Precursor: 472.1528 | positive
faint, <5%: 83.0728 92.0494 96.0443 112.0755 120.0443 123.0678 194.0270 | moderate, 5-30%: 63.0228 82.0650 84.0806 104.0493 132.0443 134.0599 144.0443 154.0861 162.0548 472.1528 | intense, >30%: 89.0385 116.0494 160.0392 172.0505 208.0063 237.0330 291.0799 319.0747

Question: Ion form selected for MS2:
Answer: [M+H]+
Question: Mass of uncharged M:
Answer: 471.1464
Question: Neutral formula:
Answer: C23H25N3O6S
Question: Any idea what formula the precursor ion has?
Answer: C23H26N3O6S+
Question: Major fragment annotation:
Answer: 319.0747 C15H15N2O4S+; 291.0799 C14H15N2O3S+; 208.0063 C9H6NO3S+; 116.0494 C8H6N+; 89.0385 C7H5+
Question: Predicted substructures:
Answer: amide; methoxy; sulfonamide; benzene ring; pyridine; piperidine
Question: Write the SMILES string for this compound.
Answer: COc1ccc(NC(=O)C2CCN(S(=O)(=O)c3ccc4[nH]c(=O)ccc4c3)CC2)c(OC)c1
Question: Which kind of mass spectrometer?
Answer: Orbitrap ID-X, MSn scans merged into one pseudo-MS2
Question: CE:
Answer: stepped or merged NCE 20/30/40/60
